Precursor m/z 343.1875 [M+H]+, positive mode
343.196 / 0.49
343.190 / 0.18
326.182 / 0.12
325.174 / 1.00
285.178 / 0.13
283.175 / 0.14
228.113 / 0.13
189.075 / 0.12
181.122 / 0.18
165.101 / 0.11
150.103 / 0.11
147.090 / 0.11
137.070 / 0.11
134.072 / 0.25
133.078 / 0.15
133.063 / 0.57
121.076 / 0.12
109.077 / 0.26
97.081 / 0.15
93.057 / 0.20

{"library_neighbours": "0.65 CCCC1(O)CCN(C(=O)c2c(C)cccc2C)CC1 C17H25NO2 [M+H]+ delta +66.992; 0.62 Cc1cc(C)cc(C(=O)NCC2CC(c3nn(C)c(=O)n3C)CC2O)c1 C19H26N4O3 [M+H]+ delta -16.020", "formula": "C17H22N6O2", "neutral_losses": "H2O (water) to 325.174", "smiles": "Cc1c(C2OCCC2NCc2cc(-c3cnn(C)c3)no2)cnn1C", "instrument": "Bruker timsTOF Pro 2", "collision_energy": "stepped 20/40/60 eV", "ccs": "249.1"}
